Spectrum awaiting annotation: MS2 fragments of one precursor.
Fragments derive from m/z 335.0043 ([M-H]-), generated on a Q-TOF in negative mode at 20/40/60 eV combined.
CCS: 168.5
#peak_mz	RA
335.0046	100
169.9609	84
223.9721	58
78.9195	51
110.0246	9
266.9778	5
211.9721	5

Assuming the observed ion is [M-H]-, M is 335.0043 + 1.0073 = 336.0116 Da.
Allowing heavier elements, C14H13BrN2O3 fits at +1.9 ppm (RDBE 9).
Fragment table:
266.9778 C10H8BrN2O2-, loss of C4H4O
223.9721 C9H7BrNO-, loss of C5H5NO2
211.9721 C8H7BrNO-, loss of C6H5NO2
169.9609 C6H5BrN-, loss of C8H7NO3
110.0246 C5H4NO2-, loss of C9H8BrNO
78.9195 Br-, loss of C14H12N2O3; bromide
Output: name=N-(3-bromophenyl)-3-[(furan-2-yl)formamido]propanamide; formula=C14H13BrN2O3; smiles=C(=O)(CCNC(=O)c1ccco1)Nc1cccc(Br)c1
